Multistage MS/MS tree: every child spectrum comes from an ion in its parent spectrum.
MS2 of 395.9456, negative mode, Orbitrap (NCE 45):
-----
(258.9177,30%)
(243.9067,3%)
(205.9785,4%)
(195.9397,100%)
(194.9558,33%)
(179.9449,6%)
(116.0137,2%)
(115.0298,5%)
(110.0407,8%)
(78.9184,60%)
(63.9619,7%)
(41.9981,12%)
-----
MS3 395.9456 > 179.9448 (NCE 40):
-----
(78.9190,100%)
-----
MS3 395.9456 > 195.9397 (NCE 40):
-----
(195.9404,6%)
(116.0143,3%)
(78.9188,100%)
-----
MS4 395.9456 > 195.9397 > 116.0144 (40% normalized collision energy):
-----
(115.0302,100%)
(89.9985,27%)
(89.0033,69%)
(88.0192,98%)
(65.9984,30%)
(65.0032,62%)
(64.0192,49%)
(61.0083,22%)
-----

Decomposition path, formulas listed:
C14H8BrFN3O3S- -(C7H5FN2O3S)-> C7H3BrN-
Adduct: [M-H]-
Formula: C14H9BrFN3O3S
Smiles: N#Cc1cc(Br)cc(S(=O)(=O)NC(=O)Cc2ccc(F)cn2)c1
